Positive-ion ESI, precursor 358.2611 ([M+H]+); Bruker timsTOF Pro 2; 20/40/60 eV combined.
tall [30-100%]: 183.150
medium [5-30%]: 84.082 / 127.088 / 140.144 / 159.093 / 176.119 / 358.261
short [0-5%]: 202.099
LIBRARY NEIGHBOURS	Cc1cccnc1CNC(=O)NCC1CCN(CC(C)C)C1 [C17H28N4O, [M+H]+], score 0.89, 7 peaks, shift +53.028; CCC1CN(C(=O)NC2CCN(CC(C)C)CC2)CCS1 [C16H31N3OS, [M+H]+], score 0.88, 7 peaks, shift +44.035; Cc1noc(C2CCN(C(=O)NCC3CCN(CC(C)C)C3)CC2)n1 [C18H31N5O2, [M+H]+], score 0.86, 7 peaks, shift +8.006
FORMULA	C20H31N5O
SMILES	CC(C)CN1CCC(NC(=O)NCCc2nn(C)c3ccccc23)CC1
